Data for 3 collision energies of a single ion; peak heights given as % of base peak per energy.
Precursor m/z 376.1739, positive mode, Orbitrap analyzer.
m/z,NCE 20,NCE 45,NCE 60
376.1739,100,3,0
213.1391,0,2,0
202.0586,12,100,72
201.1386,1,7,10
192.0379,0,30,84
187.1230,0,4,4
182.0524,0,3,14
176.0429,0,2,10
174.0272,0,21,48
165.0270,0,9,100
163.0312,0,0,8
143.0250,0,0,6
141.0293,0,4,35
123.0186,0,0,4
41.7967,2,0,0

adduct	[M+H]+
fragments	202.0586 C8H7F3N3+; 182.0524 C8H6F2N3+; 174.0272 C6H3F3N3+
formula	C19H20F3N5
smiles	CC(C)(C)c1nc2ccccc2n1C1CN(c2nccc(C(F)(F)F)n2)C1
